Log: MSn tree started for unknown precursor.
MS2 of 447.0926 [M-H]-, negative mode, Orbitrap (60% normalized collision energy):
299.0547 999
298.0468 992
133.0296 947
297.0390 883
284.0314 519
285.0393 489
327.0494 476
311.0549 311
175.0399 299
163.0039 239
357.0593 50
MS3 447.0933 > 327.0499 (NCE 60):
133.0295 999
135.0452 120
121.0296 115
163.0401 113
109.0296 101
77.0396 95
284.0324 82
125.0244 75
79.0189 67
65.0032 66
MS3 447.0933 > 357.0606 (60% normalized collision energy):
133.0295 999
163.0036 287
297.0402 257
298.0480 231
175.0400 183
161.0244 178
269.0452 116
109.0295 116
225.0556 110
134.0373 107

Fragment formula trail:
C21H19O11- -(C4H8O4)-> C17H11O7-
C21H19O11- -(C3H6O3)-> C18H13O8-
- What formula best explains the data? C21H20O11
- What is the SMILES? O=c1cc(-c2ccc(O)c(O)c2)oc2c(C3OC(CO)C(O)C(O)C3O)c(O)cc(O)c12
- Title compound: Orientin
